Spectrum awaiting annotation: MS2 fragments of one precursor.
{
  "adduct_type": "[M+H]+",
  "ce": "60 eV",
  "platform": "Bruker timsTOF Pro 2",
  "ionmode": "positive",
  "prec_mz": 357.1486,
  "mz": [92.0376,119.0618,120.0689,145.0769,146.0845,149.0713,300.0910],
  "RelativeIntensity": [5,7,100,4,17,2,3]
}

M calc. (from [M+H]+): 357.1486 - 1.0073 = 356.1413 Da
Formula: C19H21ClN4O, +2.6 ppm, RDBE 11 (one of 78 candidates at 10 ppm).
With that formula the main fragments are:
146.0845 C9H10N2+, loss of C10H12ClN2O
145.0769 C9H9N2+, loss of C10H13ClN2O
120.0689 C7H8N2+, loss of C12H14ClN2O
92.0376 C5H4N2+, loss of C14H18ClN2O
ID: CN1CCN(c2cc(C(=O)N3CCc4ccc(Cl)cc43)ccn2)CC1  FORMULA: C19H21ClN4O
